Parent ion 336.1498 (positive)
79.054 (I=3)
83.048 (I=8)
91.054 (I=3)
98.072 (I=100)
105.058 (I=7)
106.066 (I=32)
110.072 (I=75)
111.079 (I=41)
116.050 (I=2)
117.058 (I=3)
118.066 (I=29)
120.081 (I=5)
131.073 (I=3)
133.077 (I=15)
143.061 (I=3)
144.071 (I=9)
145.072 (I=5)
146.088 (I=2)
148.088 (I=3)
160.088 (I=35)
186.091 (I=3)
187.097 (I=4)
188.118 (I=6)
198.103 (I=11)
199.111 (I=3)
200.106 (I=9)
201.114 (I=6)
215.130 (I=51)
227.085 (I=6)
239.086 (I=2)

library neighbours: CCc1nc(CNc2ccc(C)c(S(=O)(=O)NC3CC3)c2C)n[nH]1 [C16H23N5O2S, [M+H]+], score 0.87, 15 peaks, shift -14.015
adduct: [M+H]+
candidate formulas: C12H22FN5O3S (-0.6 ppm), C15H21N5O2S (+2.8 ppm), C14H23ClFN3O3 (+4.0 ppm), C8H21F3N7O2P (-6.3 ppm), C10H21F4N5OS (+6.7 ppm); 48 CHNOPSFCl formulas within 10 ppm
formula: C15H21N5O2S
smiles: CCc1nc(CNc2cccc(S(=O)(=O)NC3CC3)c2C)n[nH]1
name: N-cyclopropyl-3-{[(5-ethyl-1H-1,2,4-triazol-3-yl)methyl]amino}-2-methylbenzene-1-sulfonamide
instrument: Bruker timsTOF Pro 2
collision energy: 40 eV
ccs: 172.8
